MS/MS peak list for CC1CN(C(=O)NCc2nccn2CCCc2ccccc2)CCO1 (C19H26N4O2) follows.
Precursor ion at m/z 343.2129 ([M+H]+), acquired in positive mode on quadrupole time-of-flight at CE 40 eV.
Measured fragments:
mz[242.130]=58 (C14H16N3O+)
mz[199.124]=100 (C13H15N2+)
mz[171.093]=14
mz[170.084]=4
mz[124.052]=4 (C5H6N3O+)
mz[95.061]=16 (C5H7N2+)
mz[91.055]=37 (C7H7+)
mz[81.045]=16 (C4H5N2+)
